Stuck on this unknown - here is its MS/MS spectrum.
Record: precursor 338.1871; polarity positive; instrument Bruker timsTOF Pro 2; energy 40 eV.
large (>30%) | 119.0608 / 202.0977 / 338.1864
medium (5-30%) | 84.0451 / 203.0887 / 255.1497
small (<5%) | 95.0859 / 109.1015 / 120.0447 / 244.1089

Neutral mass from [M+H]+: 338.1871 - 1.0073 = 337.1798 Da.
Filtering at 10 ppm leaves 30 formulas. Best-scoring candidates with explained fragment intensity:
C17H24FN3O3 -1.0 ppm, 72%
C20H23N3O2 +2.4 ppm, 79%
C13H20FN9O +6.9 ppm, 78%
Coverage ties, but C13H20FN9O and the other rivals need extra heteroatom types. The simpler C20H23N3O2 is right (+2.4 ppm; RDBE 11).
Major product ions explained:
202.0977 C11H12N3O+, loss of C9H12O
95.0859 C7H11+, loss of C13H13N3O2
84.0451 C4H6NO+, loss of C16H18N2O
Annotated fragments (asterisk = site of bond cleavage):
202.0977 *Nc1ccc(-c2nc(C)cc(=O)[nH]2)cc1
95.0859 *C1CC2CCC1C2
It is 2-{bicyclo[2.2.1]heptan-2-yl}-N-[4-(4-methyl-6-oxo-1,6-dihydropyrimidin-2-yl)phenyl]acetamide, C20H23N3O2; SMILES string C(=O)(CC1CC2CCC1C2)Nc1ccc(-c2nc(C)cc(=O)[nH]2)cc1.
